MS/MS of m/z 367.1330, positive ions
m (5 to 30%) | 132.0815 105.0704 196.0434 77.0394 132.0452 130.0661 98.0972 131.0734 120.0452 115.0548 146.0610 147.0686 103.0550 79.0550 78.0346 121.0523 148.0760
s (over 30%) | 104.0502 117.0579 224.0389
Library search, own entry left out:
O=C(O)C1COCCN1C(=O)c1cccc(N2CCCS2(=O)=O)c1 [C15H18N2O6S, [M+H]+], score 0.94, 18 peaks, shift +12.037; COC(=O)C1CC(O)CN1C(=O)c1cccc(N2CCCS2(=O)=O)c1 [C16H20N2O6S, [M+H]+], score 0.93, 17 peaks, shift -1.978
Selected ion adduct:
[M+H]+
Which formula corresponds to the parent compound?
C17H22N2O5S
MS2 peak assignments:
224.0389 C10H10NO3S+, 117.0579 C8H7N+, 104.0502 C7H6N+
What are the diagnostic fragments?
77.0394 = phenyl
Degrees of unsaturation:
8
2D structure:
O=C(NC1(C(=O)O)CCCCC1)c1cccc(N2CCCS2(=O)=O)c1
What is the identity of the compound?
1-[3-(1,1-dioxo-1lambda6,2-thiazolidin-2-yl)benzamido]cyclohexane-1-carboxylic acid
Instrument:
Bruker timsTOF Pro 2
Which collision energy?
60 eV
CCS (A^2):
179.1
